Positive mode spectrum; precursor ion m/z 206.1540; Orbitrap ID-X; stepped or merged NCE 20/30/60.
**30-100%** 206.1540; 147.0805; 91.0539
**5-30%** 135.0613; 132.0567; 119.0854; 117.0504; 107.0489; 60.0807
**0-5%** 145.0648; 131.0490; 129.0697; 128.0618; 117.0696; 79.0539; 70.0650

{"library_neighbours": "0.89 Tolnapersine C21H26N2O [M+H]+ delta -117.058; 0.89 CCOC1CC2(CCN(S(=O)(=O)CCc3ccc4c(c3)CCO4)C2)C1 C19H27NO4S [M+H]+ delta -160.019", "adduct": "[M+H]+", "candidate_formulas": "C13H19NO (+0.3 ppm)", "formula": "C13H19NO", "diagnostic_ions": "91.0539 = benzyl/tropylium", "groups": "phenol; secondary amine; benzene ring", "smiles": "CCCNC1CCc2c(O)cccc2C1"}
